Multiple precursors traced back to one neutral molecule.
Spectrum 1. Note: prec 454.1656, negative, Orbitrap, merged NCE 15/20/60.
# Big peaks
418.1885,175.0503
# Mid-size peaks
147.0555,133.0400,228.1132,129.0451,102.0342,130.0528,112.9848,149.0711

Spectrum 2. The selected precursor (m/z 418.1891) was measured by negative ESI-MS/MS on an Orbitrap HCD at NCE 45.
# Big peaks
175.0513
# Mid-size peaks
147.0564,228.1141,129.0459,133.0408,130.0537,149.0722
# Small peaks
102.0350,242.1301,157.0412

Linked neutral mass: 419.1962 from 454.1656 as [M+Cl]-; 419.1964 from 418.1891 as [M-H]-
Formula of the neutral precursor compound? C23H25N5O3
Annotate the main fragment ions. from the [M+Cl]- precursor, 228.1132 C13H14N3O-; 175.0503 C9H7N2O2-; 147.0555 C8H7N2O-; 133.0400 C7H5N2O-; 129.0451 C8H5N2-
Proposed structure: CC(=O)Nc1ccc(NC(=O)Cn2nc(C(=O)N3CCCCC3)c3ccccc32)cc1
Compound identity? N-(4-ACETAMIDOPHENYL)-2-[3-(PIPERIDINE-1-CARBONYL)-1H-INDAZOL-1-YL]ACETAMIDE
